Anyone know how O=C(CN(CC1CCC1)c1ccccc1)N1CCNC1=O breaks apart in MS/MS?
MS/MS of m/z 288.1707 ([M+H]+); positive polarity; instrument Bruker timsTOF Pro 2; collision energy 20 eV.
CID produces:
106.066 <66>, 127.051 <83>, 174.129 <42>, 202.098 <15>, 202.123 <13>
220.109 <30>, 288.171 <100>
Ion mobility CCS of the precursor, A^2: 167.2
